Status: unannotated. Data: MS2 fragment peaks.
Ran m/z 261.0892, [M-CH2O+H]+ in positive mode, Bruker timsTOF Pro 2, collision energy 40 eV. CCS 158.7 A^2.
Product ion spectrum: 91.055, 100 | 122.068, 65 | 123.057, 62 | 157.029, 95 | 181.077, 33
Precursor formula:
C13H14ClN4+
What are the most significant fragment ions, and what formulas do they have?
157.029 C5H6ClN4+; 91.055 C7H7+
Propose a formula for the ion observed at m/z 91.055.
C7H7+
Deduce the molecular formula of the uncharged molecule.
C14H15ClN4O
Canonical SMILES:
COc1cccc2c1CCN(c1ncnc(N)c1Cl)C2
